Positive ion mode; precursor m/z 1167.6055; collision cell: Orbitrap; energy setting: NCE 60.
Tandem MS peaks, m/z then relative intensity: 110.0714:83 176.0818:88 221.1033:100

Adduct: [M+H]+
Formula: C56H78N16O12
Fragments: 221.1033 C10H13N4O2+; 110.0714 C5H8N3+
Smiles: CCNC(=O)C1CCCN1C(=O)C(CCCN=C(N)N)NC(=O)C(CC(C)C)NC(=O)C(C)NC(=O)C(Cc1ccc(O)cc1)NC(=O)C(CO)NC(=O)C(Cc1c[nH]c2ccccc12)NC(=O)C(Cc1cnc[nH]1)NC(=O)C1CCC(=O)N1
Name: Alarelin
